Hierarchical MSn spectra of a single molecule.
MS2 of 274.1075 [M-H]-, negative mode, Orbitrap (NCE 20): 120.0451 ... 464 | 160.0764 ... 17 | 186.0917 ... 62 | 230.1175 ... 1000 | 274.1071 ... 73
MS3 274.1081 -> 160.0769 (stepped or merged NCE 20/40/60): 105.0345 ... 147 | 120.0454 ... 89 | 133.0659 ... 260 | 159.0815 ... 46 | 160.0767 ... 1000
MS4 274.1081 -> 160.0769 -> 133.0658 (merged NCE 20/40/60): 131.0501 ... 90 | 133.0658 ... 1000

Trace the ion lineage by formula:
C15H16NO4- -(C5H6O3)-> C10H10NO- -(CHN)-> C9H9O-
formula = C15H17NO4
class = Benzene and substituted derivatives / Benzoyl derivatives
smiles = CC(O)C=CC1OC(=O)CC1Nc1ccc(C=O)cc1
name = Obscurolide A2
